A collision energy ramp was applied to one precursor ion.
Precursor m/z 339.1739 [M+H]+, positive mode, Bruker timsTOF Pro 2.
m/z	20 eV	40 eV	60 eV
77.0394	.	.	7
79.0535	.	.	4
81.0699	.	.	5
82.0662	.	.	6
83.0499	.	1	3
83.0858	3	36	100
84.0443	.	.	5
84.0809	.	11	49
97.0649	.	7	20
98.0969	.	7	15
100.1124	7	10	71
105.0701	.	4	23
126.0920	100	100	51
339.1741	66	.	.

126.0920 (C7H12NO+) rules the low-energy spectrum, and 83.0858 (C6H11+) rules the high-energy one.
- Note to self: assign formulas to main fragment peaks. 126.0920 C7H12NO+, 105.0701 C8H9+, 100.1124 C6H14N+, 98.0969 C6H12N+, 97.0649 C6H9O+, 84.0809 C5H10N+, 83.0858 C6H11+
- Deduce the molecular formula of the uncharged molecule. C17H26N2O3S
- Structure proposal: C1CN(C(=O)NCCS(=O)(=O)CCc2ccccc2)CCC1C
